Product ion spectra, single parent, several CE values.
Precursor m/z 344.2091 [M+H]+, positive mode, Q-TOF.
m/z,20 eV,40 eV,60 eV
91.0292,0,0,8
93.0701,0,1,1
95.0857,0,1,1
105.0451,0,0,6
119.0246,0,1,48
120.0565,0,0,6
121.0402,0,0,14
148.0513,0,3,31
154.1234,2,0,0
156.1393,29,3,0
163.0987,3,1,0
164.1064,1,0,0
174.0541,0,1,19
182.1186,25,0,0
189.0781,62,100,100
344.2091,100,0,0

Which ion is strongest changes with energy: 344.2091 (C18H26N5O2+) at the low end, 189.0781 (C9H9N4O+) at the high end.
fragments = 189.0781 C9H9N4O+; 182.1186 C10H16NO2+; 156.1393 C9H18NO+
formula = C18H25N5O2
smiles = Cc1nn(C)c2ncc(NC(=O)N3CCCC3C3CCOCC3)cc12
